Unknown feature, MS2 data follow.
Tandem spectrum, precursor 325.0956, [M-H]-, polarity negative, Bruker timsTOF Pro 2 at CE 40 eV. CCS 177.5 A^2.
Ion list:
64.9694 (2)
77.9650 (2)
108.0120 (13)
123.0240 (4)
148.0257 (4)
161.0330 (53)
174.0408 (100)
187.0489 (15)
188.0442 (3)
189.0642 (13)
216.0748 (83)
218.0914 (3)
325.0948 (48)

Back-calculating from [M-H]-, 325.0956 + 1.0073 yields a neutral mass of 326.1029 Da.
63 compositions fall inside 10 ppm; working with C11H17F3N4O2S (+1.4 ppm; RDBE 4).
Fragment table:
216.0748 C9H9F3N3-, loss of C2H7NO2S
189.0642 C8H8F3N2-, loss of C3H8N2O2S
187.0489 C8H6F3N2-, loss of C3H10N2O2S
161.0330 C6H4F3N2-, loss of C5H12N2O2S
108.0120 C2H6NO2S-, loss of C9H10F3N3
Possible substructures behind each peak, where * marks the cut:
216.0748 *N1CCC(c2nc(C(F)(F)F)c[nH]2)CC1
108.0120 *S(=O)(=O)N(C)C
Correct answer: CN(C)S(=O)(=O)N1CCC(c2nc(C(F)(F)F)c[nH]2)CC1 with formula C11H17F3N4O2S
